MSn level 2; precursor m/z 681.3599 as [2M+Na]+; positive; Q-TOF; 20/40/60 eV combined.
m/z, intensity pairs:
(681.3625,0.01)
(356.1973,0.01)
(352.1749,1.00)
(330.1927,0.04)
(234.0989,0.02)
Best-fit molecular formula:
C17H23N5O2
Known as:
N-methyl-N-(2-methylcyclohexyl)-3-[3-(pyrimidin-2-yl)-1,2,4-oxadiazol-5-yl]propanamide
Please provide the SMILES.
CC1CCCCC1N(C)C(=O)CCc1nc(-c2ncccn2)no1
